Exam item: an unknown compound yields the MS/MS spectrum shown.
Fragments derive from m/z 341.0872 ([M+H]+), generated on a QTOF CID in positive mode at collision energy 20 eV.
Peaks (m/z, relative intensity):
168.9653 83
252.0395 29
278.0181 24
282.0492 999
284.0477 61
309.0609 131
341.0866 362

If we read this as [M+H]+, the neutral should be 341.0872 - 1.0073 = 340.0799 Da.
Elemental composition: C15H21BrN2O2, +3.8 ppm, RDBE 6.
Working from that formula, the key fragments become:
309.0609 C14H18BrN2O+, loss of methanol (CH4O)
282.0492 C13H17BrNO+, loss of C2H5NO
168.9653 C7H6Br+, loss of C8H16N2O2
Cleavage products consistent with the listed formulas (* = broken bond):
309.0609 *CC1(C(=O)NC)CCCN1Cc1ccccc1Br
282.0492 *C1(COC)CCCN1Cc1ccccc1Br
168.9653 *Cc1ccccc1Br
In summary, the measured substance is CNC(=O)C1(COC)CCCN1Cc1ccccc1Br, of composition C15H21BrN2O2.
